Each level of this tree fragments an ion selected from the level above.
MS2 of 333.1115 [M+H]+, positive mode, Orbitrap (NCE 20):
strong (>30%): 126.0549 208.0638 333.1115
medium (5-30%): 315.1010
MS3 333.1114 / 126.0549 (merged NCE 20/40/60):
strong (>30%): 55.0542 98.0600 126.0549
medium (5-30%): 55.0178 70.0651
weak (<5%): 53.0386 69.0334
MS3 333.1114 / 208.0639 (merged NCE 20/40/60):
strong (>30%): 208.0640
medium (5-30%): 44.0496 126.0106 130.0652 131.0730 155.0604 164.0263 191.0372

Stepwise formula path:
C16H18ClN4O2+, minus C10H10ClN3 gives C6H8NO2+
C16H18ClN4O2+, minus C6H7NO2 gives C10H11ClN3+
1. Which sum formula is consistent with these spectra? C16H17ClN4O2
2. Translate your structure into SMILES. Cc1cn(-c2ccc(Cl)cc2)nc1NC(=O)C1CCNC(=O)C1
